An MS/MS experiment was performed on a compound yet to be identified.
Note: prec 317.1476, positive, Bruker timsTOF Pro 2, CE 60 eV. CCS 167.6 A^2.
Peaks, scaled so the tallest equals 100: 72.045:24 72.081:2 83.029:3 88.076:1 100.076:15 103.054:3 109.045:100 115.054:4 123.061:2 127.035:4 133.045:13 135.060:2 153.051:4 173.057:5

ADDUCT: [M+H]+
FORMULA: C15H19F3N2O2
RDBE: 6
GROUPS: amide; benzene ring; trifluoromethyl
SMILES: CN(C)C(=O)CCNC(=O)CC(c1ccccc1)C(F)(F)F
